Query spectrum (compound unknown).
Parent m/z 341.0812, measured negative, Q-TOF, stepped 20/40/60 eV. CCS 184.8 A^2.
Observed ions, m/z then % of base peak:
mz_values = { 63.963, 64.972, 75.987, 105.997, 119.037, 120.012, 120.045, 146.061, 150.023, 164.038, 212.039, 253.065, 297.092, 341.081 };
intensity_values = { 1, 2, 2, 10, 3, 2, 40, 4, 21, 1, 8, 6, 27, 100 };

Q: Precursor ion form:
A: [M-H]-
Q: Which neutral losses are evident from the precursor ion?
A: CO2 (carbon dioxide) to 297.092
Q: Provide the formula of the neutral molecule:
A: C14H18N2O6S
Q: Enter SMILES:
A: O=S(=O)(CCNC(=O)c1ccc(C(=O)O)cc1)N1CCOCC1
